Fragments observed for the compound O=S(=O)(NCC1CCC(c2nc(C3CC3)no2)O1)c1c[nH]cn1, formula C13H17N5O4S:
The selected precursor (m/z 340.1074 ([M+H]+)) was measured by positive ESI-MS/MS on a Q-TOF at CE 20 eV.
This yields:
80.0509	4
117.0127	9
148.0186	5
193.0975	4
212.0494	3
230.0600	63
340.1080	100
CCS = 173.0
